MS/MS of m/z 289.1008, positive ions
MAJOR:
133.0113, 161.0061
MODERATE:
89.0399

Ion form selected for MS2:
[M+H]+
Neutral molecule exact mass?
288.0932
Possible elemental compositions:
C15H16N2O2S (+1.0 ppm), C8H16N8S2 (-1.4 ppm), C10H17ClN6S (+3.9 ppm), C9H19Cl2FN4O (+5.3 ppm), C15H13FN2O3 (+8.7 ppm); 44 CHNOPSFCl formulas within 10 ppm
Which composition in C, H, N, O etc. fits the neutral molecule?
C15H16N2O2S
Product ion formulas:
161.0061 C9H5OS+, 133.0113 C8H5S+
Rings/DBs:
9
What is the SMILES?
NC(=O)C1CCN(C(=O)c2ccc3sccc3c2)CC1
Which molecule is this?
1-(1-benzothiophene-5-carbonyl)piperidine-4-carboxamide
MS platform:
Bruker timsTOF Pro 2
Collision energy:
40 eV
CCS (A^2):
165.4
